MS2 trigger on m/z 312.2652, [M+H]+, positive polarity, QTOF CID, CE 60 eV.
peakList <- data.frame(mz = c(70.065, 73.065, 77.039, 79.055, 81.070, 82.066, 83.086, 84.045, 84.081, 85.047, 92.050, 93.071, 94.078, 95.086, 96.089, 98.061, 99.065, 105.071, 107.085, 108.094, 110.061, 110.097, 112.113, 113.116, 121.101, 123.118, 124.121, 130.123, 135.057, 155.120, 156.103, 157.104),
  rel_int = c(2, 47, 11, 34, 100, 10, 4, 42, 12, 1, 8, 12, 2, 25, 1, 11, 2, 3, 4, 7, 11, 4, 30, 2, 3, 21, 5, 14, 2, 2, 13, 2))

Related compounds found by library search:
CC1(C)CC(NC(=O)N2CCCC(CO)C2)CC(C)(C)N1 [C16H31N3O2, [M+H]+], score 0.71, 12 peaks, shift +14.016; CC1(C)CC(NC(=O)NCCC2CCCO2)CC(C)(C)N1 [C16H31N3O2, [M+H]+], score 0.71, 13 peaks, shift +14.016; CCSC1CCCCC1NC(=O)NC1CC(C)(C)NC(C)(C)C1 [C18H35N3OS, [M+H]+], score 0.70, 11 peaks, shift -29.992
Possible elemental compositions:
C17H33N3O2 (+2.1 ppm), C10H30FN9O (+7.0 ppm), C12H31F2N7 (-9.6 ppm), C15H32F3N3 (+9.9 ppm)
Which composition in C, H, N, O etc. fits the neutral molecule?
C17H33N3O2
Major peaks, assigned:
84.045 C4H6NO+; 81.070 C6H9+; 73.065 C4H9O+
Fingerprint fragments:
84.081 = tetrahydropyridinium (piperidine type)
Annotated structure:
CC1CN(C(=O)NC2CC(C)(C)NC(C)(C)C2)CC(C)(C)O1
Which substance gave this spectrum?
2,2,6-trimethyl-N-(2,2,6,6-tetramethylpiperidin-4-yl)morpholine-4-carboxamide
